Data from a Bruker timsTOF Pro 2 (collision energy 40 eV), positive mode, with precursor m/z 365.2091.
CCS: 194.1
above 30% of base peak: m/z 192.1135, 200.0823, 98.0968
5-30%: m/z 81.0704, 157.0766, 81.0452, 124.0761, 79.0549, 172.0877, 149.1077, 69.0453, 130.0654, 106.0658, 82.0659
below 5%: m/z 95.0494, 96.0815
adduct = [M+H]+
candidate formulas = C14H29ClF4N4 (+0.4 ppm), C20H24N6O (+1.8 ppm), C19H37ClS2 (-1.9 ppm), C14H26F2N6O3 (-4.5 ppm); 43 CHNOPSFCl formulas within 10 ppm
formula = C20H24N6O
fragments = 200.0823 C11H10N3O+, 192.1135 C10H14N3O+, 98.0968 C6H12N+
name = N-(3-methyl-1-phenyl-1H-pyrazol-4-yl)-4-[(1H-pyrazol-1-yl)methyl]piperidine-1-carboxamide
smiles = Cc1nn(-c2ccccc2)cc1NC(=O)N1CCC(Cn2cccn2)CC1
